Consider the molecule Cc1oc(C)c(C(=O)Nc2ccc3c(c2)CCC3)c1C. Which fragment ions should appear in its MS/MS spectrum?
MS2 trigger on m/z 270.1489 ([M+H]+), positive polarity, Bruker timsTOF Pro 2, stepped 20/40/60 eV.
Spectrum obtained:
67.0547 | 9 / 95.0494 | 12 / 109.0652 | 11 / 111.0810 | 40 / 132.0814 | 9 / 137.0604 | 100 / 160.0767 | 5 / 270.1497 | 66
CCS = 167.8
